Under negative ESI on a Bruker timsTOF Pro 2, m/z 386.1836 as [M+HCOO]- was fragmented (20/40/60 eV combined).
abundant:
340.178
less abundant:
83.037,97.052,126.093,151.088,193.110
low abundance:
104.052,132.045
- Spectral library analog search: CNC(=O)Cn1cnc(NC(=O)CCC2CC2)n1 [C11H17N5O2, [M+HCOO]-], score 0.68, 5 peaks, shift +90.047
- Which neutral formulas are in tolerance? C10H25ClFN9O (-0.2 ppm), C18H23N5O2 (+0.7 ppm), C13H29FN3O4P (-7.5 ppm); 31 CHNOPSFCl formulas within 10 ppm
- Empirical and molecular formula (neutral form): C18H23N5O2
- Fragment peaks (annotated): 340.178 C18H22N5O2-, 193.110 C9H13N4O-, 126.093 C7H12NO-, 97.052 C3H5N4-, 83.037 C2H3N4-
- What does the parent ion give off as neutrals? CH2O2 (formic acid from the adduct) to 340.178
- Which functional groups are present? amide; benzene ring
- Identify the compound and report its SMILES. C1CC1C(C)CC(=O)Nc1ncn(CC(=O)NCc2ccccc2)n1
